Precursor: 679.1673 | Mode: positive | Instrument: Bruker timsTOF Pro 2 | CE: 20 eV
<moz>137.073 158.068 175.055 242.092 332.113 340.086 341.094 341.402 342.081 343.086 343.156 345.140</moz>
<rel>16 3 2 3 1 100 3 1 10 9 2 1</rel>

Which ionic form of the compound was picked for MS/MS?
[2M+H]+
Formula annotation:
C15H15ClFN3O3
Assign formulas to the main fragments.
340.086 C15H16ClFN3O3+
What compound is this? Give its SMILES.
CCCn1cc(C(=O)NC(C(=O)O)c2ccc(Cl)c(F)c2)cn1
